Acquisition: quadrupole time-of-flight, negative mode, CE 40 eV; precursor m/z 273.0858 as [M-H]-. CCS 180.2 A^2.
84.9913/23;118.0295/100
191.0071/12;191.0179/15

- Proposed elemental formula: C12H13F3N2O2
- Major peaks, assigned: 84.9913 CF3O-
- Structure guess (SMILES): NC1c2ccccc2CC1NC(=O)COC(F)(F)F
